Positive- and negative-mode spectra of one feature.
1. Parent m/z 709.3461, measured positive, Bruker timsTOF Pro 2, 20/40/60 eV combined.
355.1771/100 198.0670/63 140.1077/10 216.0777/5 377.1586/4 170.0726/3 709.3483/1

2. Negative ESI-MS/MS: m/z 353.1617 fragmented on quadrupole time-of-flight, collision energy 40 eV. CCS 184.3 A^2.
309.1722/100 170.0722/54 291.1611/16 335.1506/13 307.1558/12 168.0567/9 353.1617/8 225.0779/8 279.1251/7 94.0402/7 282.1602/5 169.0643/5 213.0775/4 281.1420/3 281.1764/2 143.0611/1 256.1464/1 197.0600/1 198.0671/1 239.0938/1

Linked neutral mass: 354.1694 from 709.3461 as [2M+H]+; 354.1690 from 353.1617 as [M-H]-
Formula	C19H22N4O3
Fragments	from the [2M+H]+ precursor, 355.1771 C19H23N4O3+, 198.0670 C11H8N3O+, 170.0726 C10H8N3+, 140.1077 C8H14NO+
Smiles	O=C(O)CCC1CCCCN1C(=O)c1cccc(Nc2cnccn2)c1
